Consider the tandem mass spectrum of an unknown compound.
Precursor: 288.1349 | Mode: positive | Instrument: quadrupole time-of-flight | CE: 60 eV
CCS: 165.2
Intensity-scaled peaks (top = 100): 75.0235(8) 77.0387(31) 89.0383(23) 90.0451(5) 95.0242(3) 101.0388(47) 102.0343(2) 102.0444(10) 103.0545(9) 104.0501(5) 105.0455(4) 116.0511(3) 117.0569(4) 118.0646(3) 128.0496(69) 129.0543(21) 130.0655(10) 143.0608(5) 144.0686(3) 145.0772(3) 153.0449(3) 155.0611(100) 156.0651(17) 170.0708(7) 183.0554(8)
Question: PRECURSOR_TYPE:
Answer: [M+H]+
Question: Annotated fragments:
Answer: 155.0611 C10H7N2+, 130.0655 C9H8N+, 128.0496 C9H6N+, 89.0383 C7H5+, 77.0387 C6H5+
Question: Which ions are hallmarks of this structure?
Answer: 77.0387 = phenyl
Question: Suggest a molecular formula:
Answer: C15H17N3O3
Question: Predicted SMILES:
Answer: CC(C)C(=O)NCc1cccc(-n2ccc(C(=O)O)n2)c1
Question: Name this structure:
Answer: 1-{3-[(2-methylpropanamido)methyl]phenyl}-1H-pyrazole-3-carboxylic acid
